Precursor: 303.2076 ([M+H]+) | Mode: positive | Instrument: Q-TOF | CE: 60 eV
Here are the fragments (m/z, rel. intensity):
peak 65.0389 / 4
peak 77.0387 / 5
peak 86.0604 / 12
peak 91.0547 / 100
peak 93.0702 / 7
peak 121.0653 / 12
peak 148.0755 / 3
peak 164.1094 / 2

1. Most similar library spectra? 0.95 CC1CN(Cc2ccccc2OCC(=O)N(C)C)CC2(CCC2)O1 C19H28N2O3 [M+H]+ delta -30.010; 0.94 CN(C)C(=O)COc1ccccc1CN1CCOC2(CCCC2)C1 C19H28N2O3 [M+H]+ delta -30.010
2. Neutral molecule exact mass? 302.1994
3. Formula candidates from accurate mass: C15H27FN2O3 (-0.8 ppm), C18H26N2O2 (+3.0 ppm), C8H24F2N8O2 (+4.3 ppm), C15H30N2O2S (-8.2 ppm); 12 CHNOPSFCl formulas within 10 ppm
4. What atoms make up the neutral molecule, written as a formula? C18H26N2O2
5. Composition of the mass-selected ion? C18H27N2O2+
6. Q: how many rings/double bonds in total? 7
7. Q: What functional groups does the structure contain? amide, tertiary amine, benzene ring, piperidine
8. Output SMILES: C=CC1CCN(Cc2ccccc2OCC(=O)N(C)C)CC1
